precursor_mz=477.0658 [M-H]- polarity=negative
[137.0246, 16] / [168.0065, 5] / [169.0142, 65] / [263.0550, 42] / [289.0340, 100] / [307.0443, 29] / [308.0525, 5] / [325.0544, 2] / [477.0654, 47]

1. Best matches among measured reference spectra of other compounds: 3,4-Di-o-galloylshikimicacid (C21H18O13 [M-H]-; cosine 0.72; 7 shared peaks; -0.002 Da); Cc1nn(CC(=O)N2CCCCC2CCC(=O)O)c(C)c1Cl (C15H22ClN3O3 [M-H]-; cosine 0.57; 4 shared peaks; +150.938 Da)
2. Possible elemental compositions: C12H24Cl2N8O4S2 (-1.7 ppm), C19H11FN10O3S (+2.2 ppm), C20H16ClF5N2O4 (+2.5 ppm), C16H23N4O7PS2 (-3.1 ppm), C21H18O13 (-3.5 ppm); 252 CHNOPSFCl formulas within 5 ppm
3. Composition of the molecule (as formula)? C21H18O13
4. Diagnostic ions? 169.0142 = gallate
5. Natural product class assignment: Shikimates and Phenylpropanoids / Phenolic acids (C6-C1) / Gallotannins
6. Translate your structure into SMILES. O=C(O)C1=CC(OC(=O)c2cc(O)c(O)c(O)c2)C(O)C(OC(=O)c2cc(O)c(O)c(O)c2)C1
7. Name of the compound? 3,5-Di-O-galloylshikimic acid
8. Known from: Castanopsis sieboldii, Castanopsis cuspidata
9. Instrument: Orbitrap ID-X
10. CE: 20% (normalized)
